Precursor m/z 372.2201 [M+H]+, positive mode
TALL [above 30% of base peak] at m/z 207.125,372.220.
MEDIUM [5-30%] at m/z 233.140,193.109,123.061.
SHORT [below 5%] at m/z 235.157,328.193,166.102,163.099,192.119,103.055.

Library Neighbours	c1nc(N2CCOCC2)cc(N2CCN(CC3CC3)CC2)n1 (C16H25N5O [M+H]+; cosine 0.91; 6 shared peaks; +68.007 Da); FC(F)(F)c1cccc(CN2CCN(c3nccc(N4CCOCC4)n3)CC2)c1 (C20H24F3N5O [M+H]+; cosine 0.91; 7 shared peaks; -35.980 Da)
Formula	C20H26FN5O
Fragments	235.157 C12H19N4O+; 233.140 C12H17N4O+; 207.125 C10H15N4O+; 193.109 C9H13N4O+; 123.061 C8H8F+
Smiles	Fc1ccccc1CCN1CCN(c2cc(N3CCOCC3)ncn2)CC1
Instrument	Bruker timsTOF Pro 2
Collision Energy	40 eV
Ccs	196.7
